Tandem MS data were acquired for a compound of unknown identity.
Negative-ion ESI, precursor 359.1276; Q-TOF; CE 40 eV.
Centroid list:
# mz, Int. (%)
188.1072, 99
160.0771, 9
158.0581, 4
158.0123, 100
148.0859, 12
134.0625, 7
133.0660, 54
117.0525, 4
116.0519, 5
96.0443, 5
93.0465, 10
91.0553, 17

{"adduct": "[M-H]-", "formula": "C18H21ClN4O2", "smiles": "Cc1ccccc1C(=O)NC1CCN(c2cnn(C)c(=O)c2Cl)CC1"}
